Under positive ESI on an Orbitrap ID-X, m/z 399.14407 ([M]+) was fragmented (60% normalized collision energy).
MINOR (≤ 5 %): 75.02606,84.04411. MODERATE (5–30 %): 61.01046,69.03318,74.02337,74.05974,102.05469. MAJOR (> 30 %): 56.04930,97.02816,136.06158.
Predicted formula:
C15H23N6O5S+
Which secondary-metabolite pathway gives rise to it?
Carbohydrates / Nucleosides
Top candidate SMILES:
C[S+](CCC(N)C(=O)O)CC1OC(n2cnc3c(N)ncnc32)C(O)C1O
Name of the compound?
S-adenosyl-L-methionine
Producer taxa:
Homo sapiens, Arabidopsis thaliana
